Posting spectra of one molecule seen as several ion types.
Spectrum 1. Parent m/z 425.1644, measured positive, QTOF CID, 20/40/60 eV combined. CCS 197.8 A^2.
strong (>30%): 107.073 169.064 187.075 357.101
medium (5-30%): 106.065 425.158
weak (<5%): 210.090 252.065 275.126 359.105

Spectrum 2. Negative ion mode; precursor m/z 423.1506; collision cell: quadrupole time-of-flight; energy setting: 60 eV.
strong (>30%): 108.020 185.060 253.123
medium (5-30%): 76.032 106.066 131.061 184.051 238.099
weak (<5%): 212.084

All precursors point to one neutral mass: 424.1571 from 425.1644 as [M+H]+; 424.1579 from 423.1506 as [M-H]-.
- Which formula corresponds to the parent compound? C22H24N4O3S
- What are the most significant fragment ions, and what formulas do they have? from the [M+H]+ precursor, 357.101 C17H17N4O3S+, 107.073 C7H9N+, 106.065 C7H8N+
- Common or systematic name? N-[1-(1-cyclopropylethyl)-1H-pyrazol-5-yl]-3-[methyl(phenyl)sulfamoyl]benzamide
- Proposed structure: n1ccc(NC(=O)c2cccc(S(=O)(=O)N(C)c3ccccc3)c2)n1C(C)C1CC1
